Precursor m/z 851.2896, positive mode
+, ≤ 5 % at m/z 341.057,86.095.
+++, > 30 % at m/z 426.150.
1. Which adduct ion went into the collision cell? [2M+H]+
2. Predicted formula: C22H23N3O4S
3. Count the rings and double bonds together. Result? 13
4. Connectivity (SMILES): C1CCCCN1S(=O)(=O)c1ccccc1CNC(=O)c1cc(O)nc2ccccc12
5. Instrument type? Bruker timsTOF Pro 2
6. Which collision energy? 20 eV
7. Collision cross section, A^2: 279.3
